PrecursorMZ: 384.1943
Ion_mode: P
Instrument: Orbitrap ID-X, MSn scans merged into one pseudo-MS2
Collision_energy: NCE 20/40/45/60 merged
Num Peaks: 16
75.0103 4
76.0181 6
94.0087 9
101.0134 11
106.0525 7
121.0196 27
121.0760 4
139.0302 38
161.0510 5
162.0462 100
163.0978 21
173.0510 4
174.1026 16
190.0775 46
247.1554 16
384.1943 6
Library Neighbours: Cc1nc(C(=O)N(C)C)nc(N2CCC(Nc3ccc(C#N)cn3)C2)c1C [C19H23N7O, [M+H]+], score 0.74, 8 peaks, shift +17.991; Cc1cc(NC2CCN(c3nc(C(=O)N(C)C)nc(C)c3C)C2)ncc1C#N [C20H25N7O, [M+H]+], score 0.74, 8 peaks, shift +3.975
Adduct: [M+H]+
Formula: C19H22FN7O
Smiles: Cc1nc(C(=O)N(C)C)nc(N2CCC(Nc3ncc(C#N)cc3F)C2)c1C
